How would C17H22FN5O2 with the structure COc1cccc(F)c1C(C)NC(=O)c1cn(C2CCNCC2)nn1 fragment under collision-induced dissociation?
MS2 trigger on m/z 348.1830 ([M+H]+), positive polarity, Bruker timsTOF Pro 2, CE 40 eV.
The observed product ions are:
dominant (>30%): 153.072 [C9H10FO+]
intermediate (5-30%): 84.081 [C5H10N+] 103.054 [C8H7+] 123.061 [C8H8F+] 138.048
minor (<5%): 77.039 [C6H5+] 133.065 [C9H9O+]
Ion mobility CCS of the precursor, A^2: 186.9
